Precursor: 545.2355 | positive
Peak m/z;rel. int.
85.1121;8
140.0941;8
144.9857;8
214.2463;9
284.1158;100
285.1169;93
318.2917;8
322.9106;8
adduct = [2M+Na]+
formula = C12H15N5O2
smiles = Cc1cncnc1-c1noc(C2CNCC(C)O2)n1
name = (2R,6R)-2-methyl-6-[3-(5-methylpyrimidin-4-yl)-1,2,4-oxadiazol-5-yl]morpholine
instrument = Bruker timsTOF Pro 2
collision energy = 20/40/60 eV combined
ccs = 218.3
